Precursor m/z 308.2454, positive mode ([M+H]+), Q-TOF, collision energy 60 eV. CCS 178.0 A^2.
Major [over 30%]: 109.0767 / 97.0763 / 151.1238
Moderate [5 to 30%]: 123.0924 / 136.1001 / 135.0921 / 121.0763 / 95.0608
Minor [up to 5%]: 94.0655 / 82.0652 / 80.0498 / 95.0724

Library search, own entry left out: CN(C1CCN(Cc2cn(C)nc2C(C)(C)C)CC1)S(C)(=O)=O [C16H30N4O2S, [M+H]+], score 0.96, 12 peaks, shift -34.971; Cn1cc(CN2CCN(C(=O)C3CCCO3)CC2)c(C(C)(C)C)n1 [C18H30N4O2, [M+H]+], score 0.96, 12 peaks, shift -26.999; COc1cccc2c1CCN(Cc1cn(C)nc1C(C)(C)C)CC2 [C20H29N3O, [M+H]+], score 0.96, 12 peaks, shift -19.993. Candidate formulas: C13H30FN5O2 (-0.7 ppm), C14H34N3O2P (-2.4 ppm), C16H29N5O (+3.0 ppm), C15H34ClN3O (-3.0 ppm), C13H33N5OS (-8.0 ppm); 6 CHNOPSFCl formulas within 10 ppm. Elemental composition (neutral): C16H29N5O. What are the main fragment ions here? 151.1238 C9H15N2+; 109.0767 C6H9N2+; 97.0763 C5H9N2+. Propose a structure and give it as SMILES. O=C(N(C)C)N1CCN(Cc2cn(C)nc2C(C)(C)C)CC1.
